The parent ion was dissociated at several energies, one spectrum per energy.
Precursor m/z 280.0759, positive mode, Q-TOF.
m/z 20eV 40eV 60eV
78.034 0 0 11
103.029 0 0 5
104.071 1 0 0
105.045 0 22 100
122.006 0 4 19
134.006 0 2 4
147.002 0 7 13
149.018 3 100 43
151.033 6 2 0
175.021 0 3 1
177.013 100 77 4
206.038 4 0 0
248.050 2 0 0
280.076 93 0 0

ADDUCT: [M+H]+
FRAGMENTS: 177.013 C8H5N2OS+, 149.018 C7H5N2S+, 147.002 C7H3N2S+
FORMULA: C12H13N3O3S
SMILES: COC(=O)CCNC(=O)c1sc2ncccc2c1N
